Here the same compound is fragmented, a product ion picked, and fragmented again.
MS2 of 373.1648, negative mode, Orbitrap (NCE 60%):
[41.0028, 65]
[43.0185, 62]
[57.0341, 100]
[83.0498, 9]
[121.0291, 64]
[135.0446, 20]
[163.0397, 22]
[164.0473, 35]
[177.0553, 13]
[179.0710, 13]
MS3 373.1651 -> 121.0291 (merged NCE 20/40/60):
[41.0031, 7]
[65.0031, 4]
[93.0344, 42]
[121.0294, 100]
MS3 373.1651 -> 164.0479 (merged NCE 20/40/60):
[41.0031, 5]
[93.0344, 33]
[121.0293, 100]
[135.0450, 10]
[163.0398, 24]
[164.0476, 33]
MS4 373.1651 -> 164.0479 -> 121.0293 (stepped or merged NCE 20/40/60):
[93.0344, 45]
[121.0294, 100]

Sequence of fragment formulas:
C21H25O6- -(C14H20O4)-> C7H5O2-
C21H25O6- -(C12H17O3)-> C9H8O3- -(C2H3O)-> C7H5O2-
Q: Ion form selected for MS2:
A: [M-H]-
Q: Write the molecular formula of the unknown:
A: C21H26O6
Q: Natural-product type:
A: Shikimates and Phenylpropanoids > Diarylheptanoids
Q: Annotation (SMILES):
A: COc1cc(CCC(=O)CC(O)CCc2ccc(O)c(OC)c2)ccc1O
Q: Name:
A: (5S)-5-hydroxy-1,7-bis(4-hydroxy-3-methoxyphenyl)heptan-3-one
